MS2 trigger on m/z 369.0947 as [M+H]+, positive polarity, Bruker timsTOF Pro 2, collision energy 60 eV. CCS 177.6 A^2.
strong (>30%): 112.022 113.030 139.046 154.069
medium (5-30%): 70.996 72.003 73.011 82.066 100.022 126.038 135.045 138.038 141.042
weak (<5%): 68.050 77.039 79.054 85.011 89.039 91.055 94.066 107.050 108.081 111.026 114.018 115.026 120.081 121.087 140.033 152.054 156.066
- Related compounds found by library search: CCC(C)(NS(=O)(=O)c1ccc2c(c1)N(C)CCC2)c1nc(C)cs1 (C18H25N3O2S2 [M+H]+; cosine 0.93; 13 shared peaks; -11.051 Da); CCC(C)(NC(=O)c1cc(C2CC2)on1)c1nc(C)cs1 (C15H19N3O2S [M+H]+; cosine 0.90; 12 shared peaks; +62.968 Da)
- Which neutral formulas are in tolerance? C17H16N6S2 (-1.0 ppm), C16H20N2O4S2 (+2.6 ppm), C8H23Cl2N6O4P (-5.8 ppm), C12H22FN4O2PS2 (-8.6 ppm); 150 CHNOPSFCl formulas within 10 ppm
- Provide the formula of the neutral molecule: C16H20N2O4S2
- Identify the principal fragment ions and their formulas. 154.069 C8H12NS+, 139.046 C7H9NS+, 138.038 C7H8NS+, 135.045 C8H7O2+, 126.038 C6H8NS+, 100.022 C4H6NS+, 79.054 C6H7+, 77.039 C6H5+
- Do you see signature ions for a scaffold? 77.039 = phenyl
- Groups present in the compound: carboxylic acid; sulfonamide; benzene ring; thiazole
- Annotation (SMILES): CCC(C)(NS(=O)(=O)Cc1cccc(C(=O)O)c1)c1nc(C)cs1
